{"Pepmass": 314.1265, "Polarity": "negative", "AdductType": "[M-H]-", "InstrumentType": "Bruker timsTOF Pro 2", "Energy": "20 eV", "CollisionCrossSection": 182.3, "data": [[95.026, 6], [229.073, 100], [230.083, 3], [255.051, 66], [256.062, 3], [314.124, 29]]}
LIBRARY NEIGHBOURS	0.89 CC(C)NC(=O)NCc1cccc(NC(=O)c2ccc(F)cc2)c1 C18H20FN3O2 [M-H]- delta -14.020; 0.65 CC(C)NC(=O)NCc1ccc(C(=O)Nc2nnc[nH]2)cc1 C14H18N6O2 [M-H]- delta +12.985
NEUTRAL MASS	315.1331
FORMULA	C15H17N5O3
PRECURSOR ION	C15H16N5O3-
FRAGMENTS	255.051 C12H7N4O3-, 229.073 C11H9N4O2-, 95.026 C4H3N2O-
SMILES	CC(C)NC(=O)Nc1cccc(NC(=O)c2ccc(=O)[nH]n2)c1
